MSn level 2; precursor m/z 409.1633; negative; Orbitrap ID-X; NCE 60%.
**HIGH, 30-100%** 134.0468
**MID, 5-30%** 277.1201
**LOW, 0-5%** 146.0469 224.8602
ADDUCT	[M-H]-
FORMULA	C20H22N6O4
PRECURSOR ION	C20H21N6O4-
FRAGMENTS	277.1201 C15H13N6-, 146.0469 C6H4N5-, 134.0468 C5H4N5-
SMILES	OCC1OC(n2cnc3c(NCCc4c[nH]c5ccccc45)ncnc32)C(O)C1O
NAME	A2AR-agonist-1
